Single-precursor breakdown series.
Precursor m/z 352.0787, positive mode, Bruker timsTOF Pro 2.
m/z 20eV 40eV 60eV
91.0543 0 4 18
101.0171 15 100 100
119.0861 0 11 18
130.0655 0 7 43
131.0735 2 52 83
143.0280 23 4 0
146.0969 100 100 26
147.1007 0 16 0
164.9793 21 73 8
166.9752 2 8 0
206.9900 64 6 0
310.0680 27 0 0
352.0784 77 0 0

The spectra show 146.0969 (C10H12N+) as the strongest signal at low energy, with 101.0171 (C3H5N2S+) taking its place at high energy.
ADDUCT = [M+H]+
FORMULA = C15H17N3O3S2
SMILES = O=S(=O)(c1cnc(NC(C)=O)s1)N1CCc2cc(C)c(C)cc21
